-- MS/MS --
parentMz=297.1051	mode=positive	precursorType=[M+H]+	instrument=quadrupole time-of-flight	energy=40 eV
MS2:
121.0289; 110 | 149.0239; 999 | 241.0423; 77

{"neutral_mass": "296.0972", "candidate_formulas": "C16H18ClFO2 (-0.4 ppm), C14H14F2N2O3 (+1.9 ppm), C13H19ClF2O3 (-4.2 ppm); 41 CHNOPSFCl formulas within 10 ppm", "formula": "C14H14F2N2O3", "smiles": "CC(C)(C)OC(=O)c1ccc(-c2nnc(C(F)F)o2)cc1"}
